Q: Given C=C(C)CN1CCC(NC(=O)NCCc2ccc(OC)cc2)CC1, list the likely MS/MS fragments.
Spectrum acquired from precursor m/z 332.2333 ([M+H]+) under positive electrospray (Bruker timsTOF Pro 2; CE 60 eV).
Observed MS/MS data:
s > 30 %: 77.039 [C6H5+] 79.054 [C6H7+] 82.066 [C5H8N+] 84.081 [C5H10N+] 103.055 [C8H7+] 105.071 [C8H9+] 108.082 [C7H10N+] 110.097 [C7H12N+] 125.072 [C6H9N2O+] 135.081 [C9H11O+] 136.112 [C9H14N+] 138.129 [C9H16N+]
m 5–30 %: 67.054 [C5H7+] 120.058 [C6H6N3+] 123.104 [C8H13N+] 181.134 [C10H17N2O+]
